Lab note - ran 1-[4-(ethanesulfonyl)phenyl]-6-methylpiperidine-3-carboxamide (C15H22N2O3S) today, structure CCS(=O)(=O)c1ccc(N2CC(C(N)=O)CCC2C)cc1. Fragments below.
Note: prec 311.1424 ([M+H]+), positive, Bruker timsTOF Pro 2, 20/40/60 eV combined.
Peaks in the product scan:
LARGE (above 30% of base peak): 266.1218,311.1432 | MEDIUM (5-30%): 105.0578,117.0577,119.0729,130.0657,133.0893,144.0817,158.0972,170.0275,173.1204,198.0595,212.0752,226.0909,238.0907,294.1169 | SMALL (below 5%): 118.0654,132.0807,172.1140,224.0751
CCS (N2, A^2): 175.6
